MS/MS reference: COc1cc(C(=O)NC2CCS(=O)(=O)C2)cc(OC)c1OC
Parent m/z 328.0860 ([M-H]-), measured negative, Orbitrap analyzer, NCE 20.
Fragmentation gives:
data = {
    328.0851: (100.0, "C14H18NO6S-"),
    210.0762: (44.8, "C10H12NO4-"),
    78.9853: (36.9, "CH3O2S-"),
    63.9618: (21.7, "O2S-"),
    252.0868: 15.5,
    264.1231: (6.1, "C14H18NO4-"),
    236.0920: (3.4, "C12H14NO4-"),
    64.9697: (3.0, "HO2S-"),
    74.9904: (2.4, "C2H3OS-")
}
